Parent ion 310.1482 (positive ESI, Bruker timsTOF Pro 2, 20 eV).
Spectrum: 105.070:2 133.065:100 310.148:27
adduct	[M+H]+
formula	C16H23NO3S
groups	amide; sulfone; benzene ring; piperidine
smiles	Cc1cccc(C(=O)N2CCCC(CS(C)(=O)=O)C2)c1C
